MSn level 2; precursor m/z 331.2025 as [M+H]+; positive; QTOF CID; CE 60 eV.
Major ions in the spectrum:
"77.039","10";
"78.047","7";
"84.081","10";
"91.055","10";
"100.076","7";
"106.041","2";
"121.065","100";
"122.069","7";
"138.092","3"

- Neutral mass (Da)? 330.1943
- Which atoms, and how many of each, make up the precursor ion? C19H27N2O3+
- Determine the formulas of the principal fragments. 121.065 C8H9O+; 91.055 C7H7+; 84.081 C5H10N+
- Deduce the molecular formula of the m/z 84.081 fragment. C5H10N+
- Diagnostic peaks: 121.065 = methoxybenzyl; 91.055 = benzyl/tropylium; 84.081 = tetrahydropyridinium (piperidine type); 77.039 = phenyl
- Neutral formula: C19H26N2O3
- How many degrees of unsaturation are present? 8
- Which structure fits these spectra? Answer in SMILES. C1CN(C(=O)Cc2ccc(OC)cc2)CCC1N1CCCCC1=O
